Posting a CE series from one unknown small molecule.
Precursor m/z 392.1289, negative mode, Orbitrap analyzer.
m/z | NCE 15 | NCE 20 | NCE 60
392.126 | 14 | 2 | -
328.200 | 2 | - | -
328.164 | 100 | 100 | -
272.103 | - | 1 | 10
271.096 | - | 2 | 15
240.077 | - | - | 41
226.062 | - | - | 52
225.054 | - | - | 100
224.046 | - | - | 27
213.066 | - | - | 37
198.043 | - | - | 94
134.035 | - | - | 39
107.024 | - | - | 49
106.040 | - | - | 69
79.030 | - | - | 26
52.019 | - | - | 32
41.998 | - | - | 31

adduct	[M-H]-
fragments	240.077 C13H10N3O2-; 226.062 C12H8N3O2-; 224.046 C12H6N3O2-; 41.998 CNO-
formula	C18H23N3O5S
smiles	COc1cccc(C(=O)Nc2c3c(nn2C(C)(C)C)CS(=O)(=O)C3)c1OC
